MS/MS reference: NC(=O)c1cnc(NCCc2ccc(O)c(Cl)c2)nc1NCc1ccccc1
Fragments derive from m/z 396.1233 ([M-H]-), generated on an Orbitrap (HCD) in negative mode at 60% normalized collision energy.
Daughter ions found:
strong (>30%): 41.998 [CNO-]
medium (5-30%): 224.094 [C12H10N5-] 65.014 182.072 [C11H8N3-] 199.098 [C11H11N4-] 92.025 [C4H2N3-] 67.030 197.083 [C11H9N4-] 41.014 131.061
weak (<5%): 156.045 94.041 [C4H4N3-] 153.011 [C8H6ClO-] 155.061 242.104 [C12H12N5O-] 173.072 110.036 225.077 [C12H9N4O-]
